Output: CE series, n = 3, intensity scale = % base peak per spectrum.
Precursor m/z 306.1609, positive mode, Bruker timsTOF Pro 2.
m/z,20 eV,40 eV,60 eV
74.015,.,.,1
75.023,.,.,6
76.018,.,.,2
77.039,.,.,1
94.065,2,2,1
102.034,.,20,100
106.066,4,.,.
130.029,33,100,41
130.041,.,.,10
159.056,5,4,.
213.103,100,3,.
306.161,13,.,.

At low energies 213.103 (C13H13N2O+) dominates the spectrum; 102.034 (C7H4N+) does so at high energies.
- Adduct: [M+H]+
- Exercise: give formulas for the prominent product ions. 213.103 C13H13N2O+, 130.029 C8H4NO+, 102.034 C7H4N+
- What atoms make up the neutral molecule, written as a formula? C19H19N3O
- Write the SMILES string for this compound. N#Cc1ccc(C(=O)N2CCC(Nc3ccccc3)CC2)cc1
